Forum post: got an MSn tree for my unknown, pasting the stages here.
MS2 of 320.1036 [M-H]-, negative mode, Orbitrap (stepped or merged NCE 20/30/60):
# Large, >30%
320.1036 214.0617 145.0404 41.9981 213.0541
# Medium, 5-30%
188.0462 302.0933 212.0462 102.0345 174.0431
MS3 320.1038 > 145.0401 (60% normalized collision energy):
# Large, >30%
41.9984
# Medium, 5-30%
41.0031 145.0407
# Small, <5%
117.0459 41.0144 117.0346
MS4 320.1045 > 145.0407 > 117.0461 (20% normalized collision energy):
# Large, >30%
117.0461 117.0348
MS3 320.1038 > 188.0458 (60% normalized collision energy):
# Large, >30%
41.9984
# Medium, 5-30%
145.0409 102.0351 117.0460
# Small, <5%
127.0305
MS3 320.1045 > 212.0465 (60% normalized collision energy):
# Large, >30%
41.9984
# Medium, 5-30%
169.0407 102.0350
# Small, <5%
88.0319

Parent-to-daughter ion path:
C18H14N3O3- -(C10H9NO2)-> C8H5N2O- -(CO)-> C7H5N2-
C18H14N3O3- -(C9H8O)-> C9H6N3O2-
C18H14N3O3- -(C7H8O)-> C11H6N3O2-
FORMULA	C18H15N3O3
SMILES	O=C(NC1COc2ccccc2C1)c1n[nH]c(=O)c2ccccc12
